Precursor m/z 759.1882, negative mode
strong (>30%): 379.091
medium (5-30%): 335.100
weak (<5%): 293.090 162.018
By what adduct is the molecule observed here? [2M-H]-. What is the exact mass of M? 380.0984. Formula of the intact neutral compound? C18H15F3N2O4. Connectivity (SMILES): O=C(O)C1CCCN1C(=O)c1ccc(Oc2ccc(C(F)(F)F)cn2)cc1. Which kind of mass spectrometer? Bruker timsTOF Pro 2. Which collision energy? 40 eV. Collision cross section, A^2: 255.5.
